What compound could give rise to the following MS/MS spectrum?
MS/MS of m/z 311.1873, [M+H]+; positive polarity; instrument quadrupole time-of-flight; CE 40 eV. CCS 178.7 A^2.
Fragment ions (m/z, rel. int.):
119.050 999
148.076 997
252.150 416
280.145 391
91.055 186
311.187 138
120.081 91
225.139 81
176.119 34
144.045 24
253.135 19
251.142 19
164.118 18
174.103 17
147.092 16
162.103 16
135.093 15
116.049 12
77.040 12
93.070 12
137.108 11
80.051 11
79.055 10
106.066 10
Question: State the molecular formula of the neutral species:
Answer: C18H22N4O
Question: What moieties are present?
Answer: amide, aniline nitrogen, benzene ring, pyrimidine
Question: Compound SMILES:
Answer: C1CCCCc2ncnc(NCc3cccc(C(=O)NC)c3)c21
